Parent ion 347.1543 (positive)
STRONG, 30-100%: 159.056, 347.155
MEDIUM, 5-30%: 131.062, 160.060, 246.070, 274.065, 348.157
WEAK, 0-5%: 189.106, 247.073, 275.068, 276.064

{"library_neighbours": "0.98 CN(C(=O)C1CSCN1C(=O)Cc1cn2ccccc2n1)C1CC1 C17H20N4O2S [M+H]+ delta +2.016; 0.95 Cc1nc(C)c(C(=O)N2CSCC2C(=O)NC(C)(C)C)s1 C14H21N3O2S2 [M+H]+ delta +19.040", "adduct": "[M+H]+", "neutral_mass": "346.1463", "candidate_formulas": "C17H22N4O2S (+2.0 ppm), C15H24FN2O4P (+3.6 ppm), C14H26ClF3N2S (+3.7 ppm), C11H24F2N4O4S (-4.6 ppm), C19H23ClN2O2 (+6.4 ppm); 69 CHNOPSFCl formulas within 10 ppm", "formula": "C17H22N4O2S", "rdbe": "9", "smiles": "N(C)(C(=O)C1CSCN1C(=O)Cc1cn2ccccc2n1)C(C)C", "instrument": "Bruker timsTOF Pro 2", "collision_energy": "20 eV", "ccs": "179.7"}
